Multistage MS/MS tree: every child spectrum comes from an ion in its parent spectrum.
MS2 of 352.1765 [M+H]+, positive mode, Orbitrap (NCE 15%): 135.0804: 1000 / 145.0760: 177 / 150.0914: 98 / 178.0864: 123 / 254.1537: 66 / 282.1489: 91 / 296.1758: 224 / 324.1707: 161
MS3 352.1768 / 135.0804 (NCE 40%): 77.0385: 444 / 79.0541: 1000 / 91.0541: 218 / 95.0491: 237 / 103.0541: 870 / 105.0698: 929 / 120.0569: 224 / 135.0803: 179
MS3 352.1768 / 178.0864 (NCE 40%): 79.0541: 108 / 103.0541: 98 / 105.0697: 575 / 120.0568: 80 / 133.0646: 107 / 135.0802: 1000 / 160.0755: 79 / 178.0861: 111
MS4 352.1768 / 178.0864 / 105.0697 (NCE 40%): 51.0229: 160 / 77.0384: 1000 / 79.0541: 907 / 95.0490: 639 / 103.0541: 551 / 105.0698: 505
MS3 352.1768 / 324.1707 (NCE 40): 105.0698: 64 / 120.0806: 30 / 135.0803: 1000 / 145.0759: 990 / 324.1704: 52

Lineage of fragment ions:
C19H22N5O2+, minus C10H11N5O gives C9H11O+
C19H22N5O2+, minus C9H10N4 gives C10H12NO2+, minus C2H3NO2 gives C8H9+
C19H22N5O2+, minus N2 gives C19H22N3O2+
1. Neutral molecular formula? C19H21N5O2
2. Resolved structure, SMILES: COc1ccc(CCNC(=O)C(Cc2ccccc2)n2cnnn2)cc1
